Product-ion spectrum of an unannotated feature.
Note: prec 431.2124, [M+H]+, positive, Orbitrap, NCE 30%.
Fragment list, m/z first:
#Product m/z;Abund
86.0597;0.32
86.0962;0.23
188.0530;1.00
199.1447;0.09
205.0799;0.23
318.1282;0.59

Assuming [M+H]+, what neutral mass results? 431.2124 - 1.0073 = 430.2051 Da.
Elemental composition C22H30N4O3S (+2.9 ppm, RDBE 10), picked from 66 formulas within 5 ppm.
What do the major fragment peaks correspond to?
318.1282 C16H20N3O2S+, loss of C6H11NO
205.0799 C11H13N2S+, loss of C11H18N2O3
188.0530 C11H10NS+, loss of C11H21N3O3
86.0962 C5H12N+, loss of C17H19N3O3S
86.0597 C4H8NO+, loss of C18H23N3O2S
Note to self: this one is Cc1ncsc1-c1ccc(CNC(=O)C2CC(O)CN2C(=O)C(N)C(C)(C)C)cc1, C22H30N4O3S.
